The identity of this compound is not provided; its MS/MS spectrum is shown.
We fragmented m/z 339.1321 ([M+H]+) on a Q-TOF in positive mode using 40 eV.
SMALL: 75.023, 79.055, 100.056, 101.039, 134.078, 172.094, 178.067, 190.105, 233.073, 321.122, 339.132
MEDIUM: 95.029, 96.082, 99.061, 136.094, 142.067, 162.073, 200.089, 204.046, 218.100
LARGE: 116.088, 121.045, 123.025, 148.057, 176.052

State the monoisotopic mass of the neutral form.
338.1242
Major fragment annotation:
204.046 C11H7FNO2+; 162.073 C7H10F2NO+; 148.057 C6H8F2NO+; 136.094 C6H12F2N+; 123.025 C7H4FO+; 116.088 C6H11FN+; 96.082 C6H10N+; 95.029 C6H4F+
Q: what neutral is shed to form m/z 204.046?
C6H11F2N
Deduce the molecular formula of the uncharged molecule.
C17H17F3N2O2
In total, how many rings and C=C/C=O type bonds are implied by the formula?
9
Can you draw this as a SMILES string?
c1(-c2ccc(F)cc2)nc(CC(=O)N2CCC(F)(F)C(C)C2)co1
Compound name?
1-(4,4-difluoro-3-methylpiperidin-1-yl)-2-[2-(4-fluorophenyl)-1,3-oxazol-4-yl]ethan-1-one
